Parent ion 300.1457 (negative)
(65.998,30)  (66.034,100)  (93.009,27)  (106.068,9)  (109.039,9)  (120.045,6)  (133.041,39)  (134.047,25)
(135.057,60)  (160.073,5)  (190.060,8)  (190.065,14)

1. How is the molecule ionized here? [M-H]-
2. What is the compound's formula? C15H19N5O2
3. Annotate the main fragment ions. 135.057 C7H7N2O-, 133.041 C7H5N2O-, 109.039 C5H5N2O-, 93.009 C4HN2O-, 66.034 C4H4N-
4. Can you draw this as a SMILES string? CC1(C2CCN(C(=O)c3cc(=O)[nH]c(C4CC4)n3)CC2)N=N1
5. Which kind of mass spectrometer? Bruker timsTOF Pro 2
6. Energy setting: 60 eV
7. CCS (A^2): 178.6
